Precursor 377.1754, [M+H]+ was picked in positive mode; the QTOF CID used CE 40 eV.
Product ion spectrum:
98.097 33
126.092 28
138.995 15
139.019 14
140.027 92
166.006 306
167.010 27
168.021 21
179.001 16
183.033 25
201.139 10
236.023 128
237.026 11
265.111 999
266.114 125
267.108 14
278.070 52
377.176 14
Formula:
C19H25ClN4O2
2D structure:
CC(C)c1noc(CNc2ccc(C(=O)N3CCCCC3C)c(Cl)c2)n1
